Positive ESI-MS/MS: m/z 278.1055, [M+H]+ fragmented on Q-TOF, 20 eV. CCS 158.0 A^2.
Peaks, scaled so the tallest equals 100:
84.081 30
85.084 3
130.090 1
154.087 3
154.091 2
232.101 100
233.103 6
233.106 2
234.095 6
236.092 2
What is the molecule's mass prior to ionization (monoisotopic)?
277.0984
Which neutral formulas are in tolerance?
C11H19NO5S (-0.6 ppm), C13H16N3O2P (+0.8 ppm), C7H13ClFN9 (+5.7 ppm), C13H21Cl2NO (-6.5 ppm), C8H18ClF2N3O3 (-8.1 ppm); 25 CHNOPSFCl formulas within 10 ppm
Determine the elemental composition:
C11H19NO5S
Q: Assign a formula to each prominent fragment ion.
232.101 C10H18NO3S+, 84.081 C5H10N+
Which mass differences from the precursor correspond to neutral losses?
CH2O2 (formic acid (or H2O + CO)) to 232.101
Annotation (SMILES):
CC(C)S(=O)(=O)CC(=O)N1CCCC1(C)C(=O)O
